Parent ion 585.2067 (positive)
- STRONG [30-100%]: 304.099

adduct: [2M+Na]+
neutral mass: 281.1086
formula: C14H19NO3S
rdbe: 6
instrument: Bruker timsTOF Pro 2
collision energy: 20/40/60 eV combined
ccs: 249.2
